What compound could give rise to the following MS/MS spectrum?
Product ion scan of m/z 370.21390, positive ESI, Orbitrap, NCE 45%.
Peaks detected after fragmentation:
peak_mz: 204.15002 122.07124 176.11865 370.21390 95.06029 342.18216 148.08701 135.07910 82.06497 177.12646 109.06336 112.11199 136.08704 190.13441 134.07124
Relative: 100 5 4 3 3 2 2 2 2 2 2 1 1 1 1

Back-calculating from [M+H]+, 370.21390 - 1.0073 yields a neutral mass of 369.2066 Da.
Of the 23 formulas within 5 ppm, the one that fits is C21H27N3O3 (+3.7 ppm, RDBE 10).
Consistent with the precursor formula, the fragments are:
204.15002 C12H18N3+, loss of C9H10O3
176.11865 C10H14N3+, loss of C11H14O3
122.07124 C6H8N3+, loss of C15H20O3
95.06029 C5H7N2+, loss of C16H21NO3
Which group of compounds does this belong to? Benzenoids > Benzene and substituted derivatives > Benzoic acids and derivatives
Hit: Pirodavir, C21H27N3O3, CCOC(=O)c1ccc(OCCC2CCN(c3ccc(C)nn3)CC2)cc1
